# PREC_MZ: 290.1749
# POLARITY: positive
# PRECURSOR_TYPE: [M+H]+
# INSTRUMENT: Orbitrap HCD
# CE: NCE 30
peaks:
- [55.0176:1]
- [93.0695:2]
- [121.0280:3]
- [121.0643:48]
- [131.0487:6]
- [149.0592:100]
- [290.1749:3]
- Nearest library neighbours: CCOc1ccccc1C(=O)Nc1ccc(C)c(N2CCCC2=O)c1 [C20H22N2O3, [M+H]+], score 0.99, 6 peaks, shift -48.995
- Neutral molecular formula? C17H23NO3
- Determine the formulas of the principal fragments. 149.0592 C9H9O2+, 131.0487 C9H7O+, 121.0643 C8H9O+, 121.0280 C7H5O2+
- Please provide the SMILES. C1COC2CCCCC2N1C(=O)c1ccccc1OCC
